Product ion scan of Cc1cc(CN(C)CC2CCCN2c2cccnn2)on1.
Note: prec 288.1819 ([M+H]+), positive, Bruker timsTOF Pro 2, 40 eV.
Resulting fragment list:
Big peaks (30-100%): 162.103 [C9H12N3+] | Mid-size peaks (5-30%): 108.056 [C5H6N3+], 120.056 [C6H6N3+], 134.072 [C7H8N3+]
CCS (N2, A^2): 160.9
